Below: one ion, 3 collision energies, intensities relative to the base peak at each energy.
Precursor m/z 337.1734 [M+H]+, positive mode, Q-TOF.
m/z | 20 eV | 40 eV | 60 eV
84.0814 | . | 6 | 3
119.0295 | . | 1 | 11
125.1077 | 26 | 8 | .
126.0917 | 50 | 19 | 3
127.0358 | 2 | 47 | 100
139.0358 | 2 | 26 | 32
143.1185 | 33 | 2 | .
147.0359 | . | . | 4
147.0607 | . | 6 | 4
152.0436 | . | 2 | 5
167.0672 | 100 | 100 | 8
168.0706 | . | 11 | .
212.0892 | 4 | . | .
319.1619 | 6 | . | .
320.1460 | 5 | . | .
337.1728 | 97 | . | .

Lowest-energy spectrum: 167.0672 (C10H9F2+) on top. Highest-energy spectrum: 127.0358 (C7H5F2+) on top.
Dominant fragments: 167.0672 C10H9F2+; 143.1185 C7H15N2O+; 139.0358 C8H5F2+; 127.0358 C7H5F2+; 126.0917 C7H12NO+; 125.1077 C7H13N2+; 119.0295 C8H4F+. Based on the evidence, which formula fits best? C18H22F2N2O2. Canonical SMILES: c1c(F)ccc(C2(C(=O)NC3CCC(=O)NC3(C)C)CCC2)c1F.
